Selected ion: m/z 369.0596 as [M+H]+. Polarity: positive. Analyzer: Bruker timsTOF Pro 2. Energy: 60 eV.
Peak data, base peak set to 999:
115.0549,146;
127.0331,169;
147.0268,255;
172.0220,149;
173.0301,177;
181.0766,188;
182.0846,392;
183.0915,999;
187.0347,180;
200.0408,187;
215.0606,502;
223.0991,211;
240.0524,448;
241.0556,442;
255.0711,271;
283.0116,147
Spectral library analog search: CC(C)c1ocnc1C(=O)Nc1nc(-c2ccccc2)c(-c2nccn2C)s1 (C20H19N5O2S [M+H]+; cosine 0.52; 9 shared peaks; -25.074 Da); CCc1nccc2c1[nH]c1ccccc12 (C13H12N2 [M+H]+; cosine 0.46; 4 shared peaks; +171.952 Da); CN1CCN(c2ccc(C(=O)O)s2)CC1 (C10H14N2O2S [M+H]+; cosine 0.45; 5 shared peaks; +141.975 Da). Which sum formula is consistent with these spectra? C16H12N6OS2. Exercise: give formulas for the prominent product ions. 255.0711 C13H11N4S+, 241.0556 C12H9N4S+. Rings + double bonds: 14. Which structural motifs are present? amide, benzene ring, imidazole, thiazole. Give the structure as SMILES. n1(C)ccnc1-c1sc(NC(=O)c2cnns2)nc1-c1ccccc1.
